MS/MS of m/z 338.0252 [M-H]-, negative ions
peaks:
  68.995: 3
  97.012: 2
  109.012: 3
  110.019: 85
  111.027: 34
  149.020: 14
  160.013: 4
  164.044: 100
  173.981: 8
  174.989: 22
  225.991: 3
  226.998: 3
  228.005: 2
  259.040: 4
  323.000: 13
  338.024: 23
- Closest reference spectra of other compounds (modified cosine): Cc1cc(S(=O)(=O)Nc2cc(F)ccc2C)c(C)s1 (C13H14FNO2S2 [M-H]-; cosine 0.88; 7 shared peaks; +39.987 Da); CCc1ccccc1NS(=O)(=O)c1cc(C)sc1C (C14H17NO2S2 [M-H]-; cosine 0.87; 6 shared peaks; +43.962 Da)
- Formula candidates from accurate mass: C11H12F3N3O2S2 (+0.5 ppm), C9H20ClFNO3PS2 (+8.8 ppm), C12H2F5N7 (+9.7 ppm); 106 CHNOPSFCl formulas within 10 ppm
- Formula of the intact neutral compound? C11H12F3N3O2S2
- Give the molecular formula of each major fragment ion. 323.000 C10H8F3N3O2S2-, 174.989 C6H7O2S2-, 164.044 C5H5F3N3-, 111.027 C6H7S-, 109.012 C6H5S-
- Identify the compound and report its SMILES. Cc1cc(S(=O)(=O)Nc2cn(C)nc2C(F)(F)F)c(C)s1
- Which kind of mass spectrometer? Bruker timsTOF Pro 2
- CE: 40 eV
- Collision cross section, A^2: 167.7
